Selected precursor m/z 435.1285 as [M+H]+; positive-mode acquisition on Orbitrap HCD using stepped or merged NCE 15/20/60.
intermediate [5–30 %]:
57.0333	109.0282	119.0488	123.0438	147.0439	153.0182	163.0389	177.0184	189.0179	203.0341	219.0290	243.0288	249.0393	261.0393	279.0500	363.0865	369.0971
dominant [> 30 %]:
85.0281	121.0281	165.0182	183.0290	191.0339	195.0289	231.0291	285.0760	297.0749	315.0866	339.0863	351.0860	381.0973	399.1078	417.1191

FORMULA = C21H22O10
RDBE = 11
CLASS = Phenylpropanoids and polyketides > Flavonoids > Flavonoid glycosides
GROUPS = ketone, phenol, alcohol, benzene ring
SMILES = c1cc(O)ccc1C1CC(=O)c2c(cc(O)c(C3OC(CO)C(O)C(O)C3O)c2O)O1
NAME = Naringenin-6-C-glucoside
